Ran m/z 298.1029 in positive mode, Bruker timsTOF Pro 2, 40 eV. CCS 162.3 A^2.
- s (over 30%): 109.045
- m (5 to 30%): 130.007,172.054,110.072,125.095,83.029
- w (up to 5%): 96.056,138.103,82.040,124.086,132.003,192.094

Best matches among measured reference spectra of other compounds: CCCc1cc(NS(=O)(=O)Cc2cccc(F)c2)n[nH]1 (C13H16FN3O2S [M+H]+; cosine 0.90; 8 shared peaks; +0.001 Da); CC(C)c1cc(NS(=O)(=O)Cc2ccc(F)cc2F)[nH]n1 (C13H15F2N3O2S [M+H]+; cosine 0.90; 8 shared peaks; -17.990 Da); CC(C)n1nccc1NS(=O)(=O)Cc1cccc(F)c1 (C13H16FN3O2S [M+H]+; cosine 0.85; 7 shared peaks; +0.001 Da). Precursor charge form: [M+H]+. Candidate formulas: C13H16FN3O2S (+3.0 ppm), C10H14F3N3O4 (+6.7 ppm), C8H14F3N7S (-9.2 ppm); 36 CHNOPSFCl formulas within 10 ppm. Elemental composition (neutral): C13H16FN3O2S. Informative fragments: 109.045 = fluorobenzyl. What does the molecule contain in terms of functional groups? sulfonamide, benzene ring, pyrazole, aryl fluoride. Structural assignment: CC(C)c1cc(NS(=O)(=O)Cc2cccc(F)c2)[nH]n1.
